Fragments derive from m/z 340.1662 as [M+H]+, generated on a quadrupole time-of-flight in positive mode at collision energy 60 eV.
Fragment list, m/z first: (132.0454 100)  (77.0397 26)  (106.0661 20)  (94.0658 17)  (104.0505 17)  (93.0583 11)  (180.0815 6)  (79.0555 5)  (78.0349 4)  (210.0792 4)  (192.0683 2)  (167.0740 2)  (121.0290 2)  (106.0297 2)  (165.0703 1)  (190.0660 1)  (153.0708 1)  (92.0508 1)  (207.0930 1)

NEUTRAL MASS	339.1583
PRECURSOR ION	C19H22N3O3+
FRAGMENTS	132.0454 C8H6NO+; 106.0661 C7H8N+; 104.0505 C7H6N+; 94.0658 C6H8N+; 93.0583 C6H7N+; 79.0555 C6H7+; 78.0349 C5H4N+; 77.0397 C6H5+
DIAGNOSTIC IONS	77.0397 = phenyl
FORMULA	C19H21N3O3
RDBE	11
GROUPS	amide; urea; benzene ring
SMILES	O=C(Nc1ccccc1)Nc1cccc(CNC(=O)C2CCOC2)c1
